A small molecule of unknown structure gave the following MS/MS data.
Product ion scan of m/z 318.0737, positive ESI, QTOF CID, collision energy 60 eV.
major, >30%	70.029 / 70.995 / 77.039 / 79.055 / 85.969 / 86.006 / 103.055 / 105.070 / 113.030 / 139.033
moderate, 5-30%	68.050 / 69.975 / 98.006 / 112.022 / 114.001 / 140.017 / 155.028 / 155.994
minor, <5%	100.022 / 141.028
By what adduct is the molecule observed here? [M+H]+. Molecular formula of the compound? C15H15N3OS2. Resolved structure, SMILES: s1c(C)nc(C)c1-c1nnc(SCCc2ccccc2)o1.
